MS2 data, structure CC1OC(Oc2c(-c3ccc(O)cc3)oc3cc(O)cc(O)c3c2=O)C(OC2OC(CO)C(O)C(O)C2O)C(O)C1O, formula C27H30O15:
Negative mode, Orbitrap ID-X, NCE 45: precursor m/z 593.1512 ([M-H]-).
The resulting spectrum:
284.032 100 C15H8O6-
285.040 20 C15H9O6-
255.030 6 C14H7O5-
283.025 3 C15H7O6-
